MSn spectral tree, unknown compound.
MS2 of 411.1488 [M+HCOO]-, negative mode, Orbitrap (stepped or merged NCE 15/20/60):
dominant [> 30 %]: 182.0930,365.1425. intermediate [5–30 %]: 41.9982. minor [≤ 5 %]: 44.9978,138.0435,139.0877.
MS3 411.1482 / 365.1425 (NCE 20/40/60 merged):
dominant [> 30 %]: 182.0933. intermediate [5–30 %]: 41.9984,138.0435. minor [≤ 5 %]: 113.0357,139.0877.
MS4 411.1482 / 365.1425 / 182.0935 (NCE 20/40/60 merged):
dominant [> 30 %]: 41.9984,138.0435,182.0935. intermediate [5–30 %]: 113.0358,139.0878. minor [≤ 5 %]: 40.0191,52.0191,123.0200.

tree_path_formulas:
C18H21F2N4O5-, minus CH2O2 gives C17H19F2N4O3-, minus C9H7F2NO gives C8H12N3O2-
Which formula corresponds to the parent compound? C17H20F2N4O3
Write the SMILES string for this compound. CC(NC(=O)N1CCC2(CC1)NC(=O)N(C)C2=O)c1cccc(F)c1F
